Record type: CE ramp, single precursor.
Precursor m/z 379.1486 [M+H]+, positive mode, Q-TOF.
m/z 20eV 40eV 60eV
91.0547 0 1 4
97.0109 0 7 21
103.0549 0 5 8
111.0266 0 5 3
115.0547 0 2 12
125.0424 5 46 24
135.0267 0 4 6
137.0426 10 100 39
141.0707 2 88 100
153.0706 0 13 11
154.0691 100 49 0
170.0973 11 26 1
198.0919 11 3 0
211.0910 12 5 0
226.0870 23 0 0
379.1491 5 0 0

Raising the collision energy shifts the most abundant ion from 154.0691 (C8H12NS+) to 141.0707 (C11H9+).
Q: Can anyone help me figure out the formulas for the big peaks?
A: 226.0870 C14H12NO2+, 211.0910 C10H15N2OS+, 198.0919 C13H12NO+, 170.0973 C12H12N+, 154.0691 C8H12NS+, 153.0706 C12H9+, 141.0707 C11H9+, 137.0426 C8H9S+
Q: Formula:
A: C22H22N2O2S
Q: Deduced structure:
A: CC1c2ccsc2CCN1C(=O)CNC(=O)Cc1cccc2ccccc12
